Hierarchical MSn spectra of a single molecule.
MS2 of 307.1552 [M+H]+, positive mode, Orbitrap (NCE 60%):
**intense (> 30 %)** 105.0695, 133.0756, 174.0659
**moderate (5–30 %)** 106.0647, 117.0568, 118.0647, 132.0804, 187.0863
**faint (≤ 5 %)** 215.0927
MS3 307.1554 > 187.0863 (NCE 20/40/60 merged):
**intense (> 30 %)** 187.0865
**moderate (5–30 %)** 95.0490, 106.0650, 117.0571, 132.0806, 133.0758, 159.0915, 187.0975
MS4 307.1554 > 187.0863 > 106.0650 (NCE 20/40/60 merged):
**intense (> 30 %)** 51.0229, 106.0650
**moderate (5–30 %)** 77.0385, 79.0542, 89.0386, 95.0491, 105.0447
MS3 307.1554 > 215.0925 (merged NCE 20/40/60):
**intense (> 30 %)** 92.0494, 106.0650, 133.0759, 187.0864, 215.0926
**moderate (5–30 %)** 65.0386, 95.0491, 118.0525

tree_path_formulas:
C18H19N4O+ -(C7H8)-> C11H11N4O+
{"formula": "C18H18N4O", "smiles": "Cc1ccc(Cc2n[nH]c(N(C)c3ccccc3)nc2=O)cc1"}
